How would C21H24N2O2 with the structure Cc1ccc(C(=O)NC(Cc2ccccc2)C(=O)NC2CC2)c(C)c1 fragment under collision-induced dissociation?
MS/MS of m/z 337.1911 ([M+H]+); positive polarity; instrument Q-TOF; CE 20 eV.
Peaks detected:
major:
133.0651 [C9H9O+]
moderate:
252.1387 [C17H18NO+]	280.1330 [C18H18NO2+]
minor:
105.0705 [C8H9+]
